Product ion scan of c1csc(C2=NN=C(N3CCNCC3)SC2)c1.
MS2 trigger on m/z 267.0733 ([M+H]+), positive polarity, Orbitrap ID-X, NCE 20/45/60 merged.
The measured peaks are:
44.049 3 C2H6N+
70.065 10 C4H8N+
109.010 5 C6H5S+
110.006 11 C5H4NS+
112.087 4 C5H10N3+
115.032 5 C4H7N2S+
123.014 3 C6H5NS+
129.048 6 C5H9N2S+
155.993 3 C6H6NS2+
192.059 5 C9H10N3S+
224.031 8 C9H10N3S2+
267.073 100 C11H15N4S2+
